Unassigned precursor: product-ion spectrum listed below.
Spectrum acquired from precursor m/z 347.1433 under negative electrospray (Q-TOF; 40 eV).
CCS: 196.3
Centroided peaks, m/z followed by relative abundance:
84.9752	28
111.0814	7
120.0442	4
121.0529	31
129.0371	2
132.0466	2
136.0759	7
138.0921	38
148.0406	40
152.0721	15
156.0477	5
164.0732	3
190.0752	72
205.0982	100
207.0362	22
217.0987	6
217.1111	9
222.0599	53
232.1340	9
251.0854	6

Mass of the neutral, [M-H]- basis: 347.1433 + 1.0073 = 348.1506 Da
Mass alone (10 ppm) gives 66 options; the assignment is C18H24N2O3S, error -0.5 ppm, RDBE 8.
My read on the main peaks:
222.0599 C11H12NO2S-, loss of C7H11NO
205.0982 C11H13N2O2-, loss of C7H10OS
190.0752 C10H10N2O2-, loss of C8H13OS
148.0406 C8H6NO2-, loss of C10H17NOS
138.0921 C8H12NO-, loss of C10H11NO2S
121.0529 C7H7NO-, loss of C11H16NO2S
84.9752 C3HOS-, loss of C15H22N2O2
Putative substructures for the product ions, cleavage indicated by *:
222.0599 *SCC(*)C(=O)Nc1ccc(OC)cc1C
138.0921 *Nc1ccc(OC)cc1C
The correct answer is 3-cyclopentanecarbonyl-N-(4-methoxy-2-methylphenyl)-1,3-thiazolidine-4-carboxamide, C18H24N2O3S, SMILES C1(C(=O)N2CSCC2C(=O)Nc2ccc(OC)cc2C)CCCC1.
